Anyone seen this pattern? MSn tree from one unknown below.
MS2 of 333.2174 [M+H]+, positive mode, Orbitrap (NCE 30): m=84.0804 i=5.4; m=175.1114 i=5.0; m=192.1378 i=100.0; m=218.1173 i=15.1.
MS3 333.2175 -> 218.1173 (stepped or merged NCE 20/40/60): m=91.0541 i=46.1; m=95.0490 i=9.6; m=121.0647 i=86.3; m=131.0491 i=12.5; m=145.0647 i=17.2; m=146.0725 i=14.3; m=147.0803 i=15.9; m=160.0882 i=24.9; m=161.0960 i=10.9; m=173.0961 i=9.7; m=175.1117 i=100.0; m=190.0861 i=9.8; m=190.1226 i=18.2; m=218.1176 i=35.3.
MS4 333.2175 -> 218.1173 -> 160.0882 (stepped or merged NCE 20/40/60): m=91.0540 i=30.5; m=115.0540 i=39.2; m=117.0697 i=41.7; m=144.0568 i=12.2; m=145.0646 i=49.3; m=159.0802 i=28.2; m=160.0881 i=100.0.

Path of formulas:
C19H29N2O3+ -(C6H13NO)-> C13H16NO2+ -(C2H4NO)-> C11H12O+
FORMULA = C19H28N2O3
SMILES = COc1cccc(C2CCN(C(=O)NC3CCC(O)CC3)CC2)c1
